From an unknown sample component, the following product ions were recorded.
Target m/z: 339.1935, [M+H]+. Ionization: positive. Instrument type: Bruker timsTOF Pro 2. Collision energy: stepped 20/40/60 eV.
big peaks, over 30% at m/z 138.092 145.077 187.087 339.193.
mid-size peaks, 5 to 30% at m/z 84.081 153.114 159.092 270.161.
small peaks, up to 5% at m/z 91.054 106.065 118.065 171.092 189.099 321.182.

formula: C18H22N6O
smiles: Cc1cccc2[nH]c(CCC(=O)N3CCCC3Cn3cncn3)nc12
